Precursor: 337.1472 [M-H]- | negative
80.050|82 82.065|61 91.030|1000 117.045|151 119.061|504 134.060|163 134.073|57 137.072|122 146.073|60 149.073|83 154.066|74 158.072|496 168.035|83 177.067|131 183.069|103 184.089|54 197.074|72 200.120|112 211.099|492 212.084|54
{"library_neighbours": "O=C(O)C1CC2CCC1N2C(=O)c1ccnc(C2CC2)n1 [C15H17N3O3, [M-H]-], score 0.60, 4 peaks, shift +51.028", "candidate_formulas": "C16H20F2N4O2 (-2.8 ppm), C20H28Cl2 (-6.9 ppm), C16H23FN4OS (-9.4 ppm), C14H26O9 (-9.5 ppm); 50 CHNOPSFCl formulas within 10 ppm", "formula": "C16H20F2N4O2", "fragments": "158.072 C9H8N3-, 119.061 C7H7N2-, 91.030 C5H3N2-", "smiles": "O=C(NCC(F)F)C1CCCCN1C(=O)c1ccnc(C2CC2)n1", "instrument": "Bruker timsTOF Pro 2", "collision_energy": "60 eV", "ccs": "180.1"}
